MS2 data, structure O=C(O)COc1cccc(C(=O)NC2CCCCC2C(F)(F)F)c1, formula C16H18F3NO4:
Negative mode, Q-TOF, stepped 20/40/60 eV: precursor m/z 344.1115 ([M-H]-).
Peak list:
mz,intensity,formula
93.0338,68,C6H5O-
118.0293,34,C7H4NO-
136.0403,26,C7H6NO2-
226.0869,54,C14H12NO2-
266.0995,68,C14H14F2NO2-
286.1066,999,C14H15F3NO2-
287.0938,147,
300.1207,34,C15H17F3NO2-
344.1117,306,C16H17F3NO4-
Ion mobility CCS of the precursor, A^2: 182.7
